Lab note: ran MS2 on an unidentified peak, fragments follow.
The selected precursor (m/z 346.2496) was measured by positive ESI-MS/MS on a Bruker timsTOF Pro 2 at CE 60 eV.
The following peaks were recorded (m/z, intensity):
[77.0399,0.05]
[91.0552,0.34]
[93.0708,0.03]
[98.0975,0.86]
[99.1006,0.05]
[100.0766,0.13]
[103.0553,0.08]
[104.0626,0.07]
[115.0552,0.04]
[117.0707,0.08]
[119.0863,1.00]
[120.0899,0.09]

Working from [M+H]+: M = 346.2496 - 1.0073 = 345.2423 Da.
Q: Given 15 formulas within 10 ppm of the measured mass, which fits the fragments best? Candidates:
C20H31N3O2 +2.0 ppm, 98%
C13H28FN9O +6.5 ppm, 88%
C25H31N -9.6 ppm, 91%
C16H27N9 +9.8 ppm, 91%
m/z 100.0766 cannot arise from C25H31N, but from C20H31N3O2 it is readily C5H10NO+.
Fragment-based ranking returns C20H31N3O2; error = +2.0 ppm, RDBE = 7.
Sub-formulas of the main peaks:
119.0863 C9H11+, loss of C11H21N3O2
117.0707 C9H9+, loss of C11H23N3O2
104.0626 C8H8+, loss of C12H24N3O2
103.0553 C8H7+, loss of C12H25N3O2
100.0766 C5H10NO+, loss of C15H22N2O; methylene-morpholinium
98.0975 C6H12N+, loss of C14H20N2O2
91.0552 C7H7+, loss of C13H25N3O2; benzyl/tropylium
Substructure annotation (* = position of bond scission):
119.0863 *Cc1ccc(C)cc1C
117.0707 *Cc1ccc(C)cc1C
104.0626 *c1ccc(C)cc1C
103.0553 *c1ccc(C)cc1C
It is N-[(2,4-dimethylphenyl)methyl]-4-[(morpholin-4-yl)methyl]piperidine-1-carboxamide, C20H31N3O2; SMILES string C1CN(CC2CCN(C(=O)NCc3ccc(C)cc3C)CC2)CCO1.
